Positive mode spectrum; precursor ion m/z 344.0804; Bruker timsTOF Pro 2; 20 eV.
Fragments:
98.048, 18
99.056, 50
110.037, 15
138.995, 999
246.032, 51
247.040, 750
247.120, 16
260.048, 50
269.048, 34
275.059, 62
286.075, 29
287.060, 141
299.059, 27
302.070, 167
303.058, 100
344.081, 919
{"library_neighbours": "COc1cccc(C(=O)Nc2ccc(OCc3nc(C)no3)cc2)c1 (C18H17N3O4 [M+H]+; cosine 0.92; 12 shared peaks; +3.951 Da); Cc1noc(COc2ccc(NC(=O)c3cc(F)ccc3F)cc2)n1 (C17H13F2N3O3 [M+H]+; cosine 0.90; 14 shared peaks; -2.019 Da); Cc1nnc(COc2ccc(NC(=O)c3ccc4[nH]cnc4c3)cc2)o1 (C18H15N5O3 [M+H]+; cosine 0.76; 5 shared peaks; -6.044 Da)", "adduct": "[M+H]+", "neutral_mass": "343.0724", "candidate_formulas": "C8H16F3NO10 (+1.4 ppm), C17H14ClN3O3 (+2.2 ppm), C13H12F3N5OS (+4.8 ppm), C12H11F6N3O2 (-7.1 ppm), C16H11F2N5S (+8.2 ppm); 93 CHNOPSFCl formulas within 10 ppm", "formula": "C17H14ClN3O3", "groups": "amide, benzene ring, aryl chloride", "smiles": "c1cc(NC(=O)c2ccccc2Cl)ccc1OCc1nc(C)no1", "name": "2-chloro-N-{4-[(3-methyl-1,2,4-oxadiazol-5-yl)methoxy]phenyl}benzamide"}
